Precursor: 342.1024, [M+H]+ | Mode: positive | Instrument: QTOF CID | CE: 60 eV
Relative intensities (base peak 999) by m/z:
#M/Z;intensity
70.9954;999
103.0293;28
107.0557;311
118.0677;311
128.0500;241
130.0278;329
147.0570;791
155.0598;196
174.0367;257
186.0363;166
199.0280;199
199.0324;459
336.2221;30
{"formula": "C16H15N5O2S", "smiles": "C1CC(n2cc(-c3csc(-c4cccc(C(N)=O)c4)n3)nn2)C1O"}
